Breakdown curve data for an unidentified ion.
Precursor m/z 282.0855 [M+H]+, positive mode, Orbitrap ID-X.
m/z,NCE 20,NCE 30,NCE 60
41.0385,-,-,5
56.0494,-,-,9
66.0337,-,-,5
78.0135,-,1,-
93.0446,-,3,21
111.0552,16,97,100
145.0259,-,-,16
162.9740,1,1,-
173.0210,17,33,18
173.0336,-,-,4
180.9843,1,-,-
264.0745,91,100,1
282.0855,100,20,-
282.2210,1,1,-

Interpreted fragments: 264.0745 C13H9F3N3+; 173.0210 C8H4F3O+; 145.0259 C7H4F3+; 93.0446 C5H5N2+
Which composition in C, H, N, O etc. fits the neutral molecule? C13H10F3N3O
Structure, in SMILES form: c1cc(NC(=O)c2ccc(C(F)(F)F)cc2)ncc1N
Common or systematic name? TFAP
